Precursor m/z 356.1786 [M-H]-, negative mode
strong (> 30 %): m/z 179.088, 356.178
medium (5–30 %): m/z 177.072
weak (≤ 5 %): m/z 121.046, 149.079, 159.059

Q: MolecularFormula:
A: C20H24FN3O2
Q: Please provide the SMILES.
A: Cn1cc2c(n1)CCCC2NC(=O)C1(c2cccc(F)c2)CCOCC1
Q: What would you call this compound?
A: 4-(3-fluorophenyl)-N-(2-methyl-4,5,6,7-tetrahydro-2H-indazol-4-yl)oxane-4-carboxamide
Q: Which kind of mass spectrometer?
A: Bruker timsTOF Pro 2
Q: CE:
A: 20/40/60 eV combined
Q: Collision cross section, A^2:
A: 184.6
